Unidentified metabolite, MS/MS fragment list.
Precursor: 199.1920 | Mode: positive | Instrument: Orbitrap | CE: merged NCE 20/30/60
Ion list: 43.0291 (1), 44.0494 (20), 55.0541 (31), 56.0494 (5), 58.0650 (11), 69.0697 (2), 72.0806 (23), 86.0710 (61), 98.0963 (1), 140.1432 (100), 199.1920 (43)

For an [M+H]+ ion, the uncharged species has mass 199.1920 - 1.0073 = 198.1847 Da.
A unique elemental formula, C10H22N4, is obtained at 5 ppm (+1.4 ppm; RDBE 2).
Explained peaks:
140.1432 C9H18N+, loss of CH5N3
86.0710 C3H8N3+, loss of C7H15N
72.0806 C4H10N+, loss of C6H13N3
58.0650 C3H8N+, loss of C7H15N3
56.0494 C3H6N+, loss of C7H17N3
55.0541 C4H7+, loss of C6H16N4
44.0494 C2H6N+, loss of C8H17N3
Portions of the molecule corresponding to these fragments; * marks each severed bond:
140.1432 *CCN1CCCCCCC1
86.0710 *CCN=C(N)N
Which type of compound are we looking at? Guanidines
Identification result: guanethidine sulfate (C10H22N4) with SMILES NC(N)=NCCN1CCCCCCC1.
